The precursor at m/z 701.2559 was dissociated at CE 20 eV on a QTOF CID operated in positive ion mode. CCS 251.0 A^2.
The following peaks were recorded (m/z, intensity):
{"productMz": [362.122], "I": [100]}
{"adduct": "[2M+Na]+", "formula": "C17H17N5O3"}
